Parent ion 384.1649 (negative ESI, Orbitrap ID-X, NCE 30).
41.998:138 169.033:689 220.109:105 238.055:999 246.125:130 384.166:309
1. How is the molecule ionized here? [M-H]-
2. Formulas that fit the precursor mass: C22H27NO3S (+2.6 ppm), C18H27NO8 (-3.9 ppm), C14H23F4N5O3 (-4.0 ppm); 37 CHNOPSFCl formulas within 5 ppm
3. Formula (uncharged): C22H27NO3S
4. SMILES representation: CCS(=O)(=O)c1ccc(C(C)NC(=O)C2(c3cccc(C)c3)CCC2)cc1
